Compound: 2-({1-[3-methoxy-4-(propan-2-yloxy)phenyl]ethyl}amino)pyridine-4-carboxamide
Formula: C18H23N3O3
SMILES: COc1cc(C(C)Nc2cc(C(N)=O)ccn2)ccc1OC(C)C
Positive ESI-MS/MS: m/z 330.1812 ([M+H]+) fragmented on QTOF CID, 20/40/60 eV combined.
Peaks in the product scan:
Peak m/z  Int.
91.055    33
119.050   18
136.052   4
138.067   6
151.076   100
164.082   8
193.123   18
CCS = 188.0
